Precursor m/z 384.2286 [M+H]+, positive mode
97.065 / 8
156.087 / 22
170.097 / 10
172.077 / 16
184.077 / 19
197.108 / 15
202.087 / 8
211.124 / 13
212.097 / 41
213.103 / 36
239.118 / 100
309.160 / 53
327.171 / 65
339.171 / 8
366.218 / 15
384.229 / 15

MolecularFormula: C22H29N3O3
Anyone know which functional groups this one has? amide; alcohol; tertiary amine; benzene ring; pyridine
SMILES: CCN1CCc2nc3ccccc3c(C(=O)N(C)CC3(O)CCOCC3)c2C1
Which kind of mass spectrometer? Bruker timsTOF Pro 2
Which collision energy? 40 eV
Collision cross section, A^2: 195.2
